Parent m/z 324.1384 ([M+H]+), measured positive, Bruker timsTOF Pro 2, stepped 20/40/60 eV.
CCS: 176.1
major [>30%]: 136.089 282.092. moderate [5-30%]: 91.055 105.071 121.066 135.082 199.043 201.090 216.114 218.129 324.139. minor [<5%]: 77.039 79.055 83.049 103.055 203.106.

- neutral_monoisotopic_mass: 323.1304
- formula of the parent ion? C15H22N3O3S+
- Write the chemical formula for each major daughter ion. 282.092 C12H16N3O3S+, 199.043 C9H11O3S+, 121.066 C8H9O+, 105.071 C8H9+, 91.055 C7H7+
- Which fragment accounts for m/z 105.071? C8H9+
- What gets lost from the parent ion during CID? C3H6 (propene) to 282.092
- Are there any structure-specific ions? 77.039 = phenyl
- Formula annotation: C15H21N3O3S
- Unsaturation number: 7
- Which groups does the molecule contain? methoxy; aniline nitrogen; sulfonamide; benzene ring; pyrazole
- Molecular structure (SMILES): COc1ccc(S(=O)(=O)Nc2ccnn2C(C)C)c(C)c1C
- Can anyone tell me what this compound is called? 4-methoxy-2,3-dimethyl-N-[1-(propan-2-yl)-1H-pyrazol-5-yl]benzene-1-sulfonamide
